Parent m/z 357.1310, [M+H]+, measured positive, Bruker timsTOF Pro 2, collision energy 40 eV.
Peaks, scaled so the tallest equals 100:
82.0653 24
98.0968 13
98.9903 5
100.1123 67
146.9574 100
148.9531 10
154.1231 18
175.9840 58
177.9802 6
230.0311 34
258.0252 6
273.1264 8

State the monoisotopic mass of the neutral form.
356.1228
Write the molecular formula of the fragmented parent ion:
C16H25N2O3S2+
Formula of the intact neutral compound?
C16H24N2O3S2
Structural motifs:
amide, sulfonamide, piperidine, thiophene
Molecular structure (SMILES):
C1CCCCN(C(=O)C2CCN(S(=O)(=O)c3cccs3)CC2)C1
Give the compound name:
1-[1-(thiophene-2-sulfonyl)piperidine-4-carbonyl]azepane
